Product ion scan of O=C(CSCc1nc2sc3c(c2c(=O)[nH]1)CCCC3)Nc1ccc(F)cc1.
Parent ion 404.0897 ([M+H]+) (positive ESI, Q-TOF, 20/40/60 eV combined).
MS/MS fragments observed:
112.056 = 0.042 = C6H7FN+ | 124.056 = 1.000 = C7H7FN+ | 163.033 = 0.116 = C8H7N2S+ | 177.049 = 0.094 | 179.058 = 0.045 | 189.049 = 0.029 = C10H9N2S+ | 191.065 = 0.498 | 192.060 = 0.119 | 198.039 = 0.561 = C9H9FNOS+ | 200.036 = 0.036 | 208.025 = 0.050 | 219.059 = 0.094 = C11H11N2OS+ | 223.036 = 0.040 = C10H11N2S2+ | 226.034 = 0.418 | 228.032 = 0.032 | 251.031 = 0.148 | 265.047 = 0.472 = C12H13N2OS2+ | 267.043 = 0.064 | 293.042 = 0.125 = C13H13N2O2S2+ | 404.089 = 0.197 = C19H19FN3O2S2+
